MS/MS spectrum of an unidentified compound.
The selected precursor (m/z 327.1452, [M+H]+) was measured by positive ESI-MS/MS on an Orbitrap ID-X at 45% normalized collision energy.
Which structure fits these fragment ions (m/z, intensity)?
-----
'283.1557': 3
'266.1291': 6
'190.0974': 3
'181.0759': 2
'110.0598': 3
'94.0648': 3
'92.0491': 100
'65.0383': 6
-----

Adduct [M+H]+ -> M = 327.1452 - 1.0073 = 326.1379 Da
Exam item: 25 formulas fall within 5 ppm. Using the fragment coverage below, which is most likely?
C17H18N4O3 +0.1 ppm, 100%
C11H19N8O2P +3.3 ppm, 100%
C14H19FN4O4 -3.4 ppm, 98%
Equal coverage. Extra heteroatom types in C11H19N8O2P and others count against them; C17H18N4O3 stands (+0.1 ppm, RDBE 11).
Fragment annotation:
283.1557 C16H19N4O+, loss of carbon dioxide (CO2)
92.0491 C6H6N+, loss of C11H13N3O3
Final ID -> O=C(NCc1ccnc(N2CCCC2=O)c1)OCc1cccnc1 | C17H18N4O3
